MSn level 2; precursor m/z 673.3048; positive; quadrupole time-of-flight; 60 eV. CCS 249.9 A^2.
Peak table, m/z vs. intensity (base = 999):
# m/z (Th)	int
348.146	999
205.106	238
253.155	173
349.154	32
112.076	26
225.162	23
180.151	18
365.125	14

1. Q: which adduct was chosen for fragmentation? [2M+Na]+
2. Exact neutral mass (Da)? 325.1572
3. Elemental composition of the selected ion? C28H46N10NaO4S2+
4. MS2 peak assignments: 348.146 C14H23N5NaO2S+; 205.106 C8H14N4NaO+
5. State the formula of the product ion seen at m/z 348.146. C14H23N5NaO2S+
6. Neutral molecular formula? C14H23N5O2S
7. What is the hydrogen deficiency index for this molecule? 6
8. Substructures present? urea, thioether, morpholine
9. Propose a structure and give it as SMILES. C1CCSC1CNC(=O)N1CCOC(c2nncn2CC)C1
